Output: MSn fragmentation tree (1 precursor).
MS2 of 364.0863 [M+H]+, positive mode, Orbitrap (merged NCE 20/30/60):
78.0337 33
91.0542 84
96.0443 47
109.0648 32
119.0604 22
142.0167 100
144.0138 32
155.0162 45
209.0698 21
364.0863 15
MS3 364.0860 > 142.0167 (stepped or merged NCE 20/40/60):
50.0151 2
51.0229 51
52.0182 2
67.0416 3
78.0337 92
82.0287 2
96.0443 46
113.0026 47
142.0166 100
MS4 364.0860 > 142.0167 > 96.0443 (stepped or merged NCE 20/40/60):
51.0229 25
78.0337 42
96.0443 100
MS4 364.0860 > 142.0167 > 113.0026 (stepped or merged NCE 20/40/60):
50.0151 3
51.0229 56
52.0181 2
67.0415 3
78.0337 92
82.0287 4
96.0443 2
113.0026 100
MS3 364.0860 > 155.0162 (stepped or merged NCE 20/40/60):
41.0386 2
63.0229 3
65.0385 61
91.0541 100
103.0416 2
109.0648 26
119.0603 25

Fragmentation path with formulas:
C18H14N5O2S+ -(C11H7N5)-> C7H7O2S+
FORMULA	C18H13N5O2S
SMILES	Cc1ccccc1S(=O)(=O)Nc1nc2nc3ccccc3n2cc1C#N
